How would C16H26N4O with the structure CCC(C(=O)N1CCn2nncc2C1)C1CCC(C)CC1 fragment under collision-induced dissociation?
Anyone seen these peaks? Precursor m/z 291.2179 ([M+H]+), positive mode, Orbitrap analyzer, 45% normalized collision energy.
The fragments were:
54.0336	6	C3H4N+
55.0540	50	C4H7+
56.0492	5	C3H6N+
57.0696	19	C4H9+
69.0695	30	C5H9+
80.0491	19	C5H6N+
81.0695	4	C6H9+
83.0851	100	C6H11+
84.0804	3	C5H10N+
97.1008	35	C7H13+
125.0818	11	C5H9N4+
291.2186	10	C16H27N4O+
